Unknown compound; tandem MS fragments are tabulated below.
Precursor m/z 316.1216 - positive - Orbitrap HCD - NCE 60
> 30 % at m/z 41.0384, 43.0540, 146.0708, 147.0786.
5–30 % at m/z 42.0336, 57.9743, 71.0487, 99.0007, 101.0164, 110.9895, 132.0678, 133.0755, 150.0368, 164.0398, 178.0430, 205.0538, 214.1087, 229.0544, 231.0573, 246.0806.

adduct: [M+H]+
formula: C15H17N5OS
smiles: Cc1cc(-c2nn3c(C)nnc3s2)ccc1NC(=O)C(C)C
